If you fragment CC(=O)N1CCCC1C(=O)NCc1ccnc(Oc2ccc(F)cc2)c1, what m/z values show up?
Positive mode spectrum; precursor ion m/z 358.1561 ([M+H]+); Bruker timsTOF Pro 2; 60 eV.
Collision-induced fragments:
MZ                   RelativeIntensity    ion
70.066               100                  C4H8N+
78.035               4
94.053               5                    C5H6N2+
95.061               5
100.076              3                    C5H10NO+
105.045              7
106.053              6                    C6H6N2+
123.056              12                   C6H7N2O+
174.073              4                    C11H9FN+
190.067              6                    C11H9FNO+
217.078              13                   C12H10FN2O+
218.086              4                    C12H11FN2O+
Collision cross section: 182.8
